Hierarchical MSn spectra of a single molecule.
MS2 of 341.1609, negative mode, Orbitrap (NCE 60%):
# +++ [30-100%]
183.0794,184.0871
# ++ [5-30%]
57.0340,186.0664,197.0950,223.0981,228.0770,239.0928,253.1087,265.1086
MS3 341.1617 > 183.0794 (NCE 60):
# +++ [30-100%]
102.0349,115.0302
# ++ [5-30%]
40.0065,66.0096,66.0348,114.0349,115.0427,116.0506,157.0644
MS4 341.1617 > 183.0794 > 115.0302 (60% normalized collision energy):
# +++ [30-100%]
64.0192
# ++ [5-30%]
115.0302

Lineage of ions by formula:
C18H21N4O3- -(C7H12NO3)-> C11H9N3-
Ionized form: [M-H]-
Top-ranked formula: C18H22N4O3
Structure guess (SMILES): C1COCC(CCO)N1C(=O)c1ccc(-c2n[nH]c(C3CC3)n2)cc1
